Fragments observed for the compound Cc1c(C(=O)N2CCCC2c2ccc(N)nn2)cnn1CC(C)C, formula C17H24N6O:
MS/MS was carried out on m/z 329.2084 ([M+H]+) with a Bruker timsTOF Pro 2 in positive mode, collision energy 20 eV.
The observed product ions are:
165.1029 100
329.2086 100
191.0933 16
148.0875 15
109.0400 3
CCS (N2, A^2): 184.6
